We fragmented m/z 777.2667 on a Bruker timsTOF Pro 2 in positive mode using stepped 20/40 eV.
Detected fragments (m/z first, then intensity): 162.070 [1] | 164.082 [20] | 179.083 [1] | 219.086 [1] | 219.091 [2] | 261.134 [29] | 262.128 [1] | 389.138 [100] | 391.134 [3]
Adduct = [2M+H]+
Formula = C19H21ClN4O3
Groups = amide; benzene ring; pyrazole; aryl chloride
Smiles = CCC(CNC(=O)c1cc(Cn2cc(C)cn2)on1)Oc1ccccc1Cl
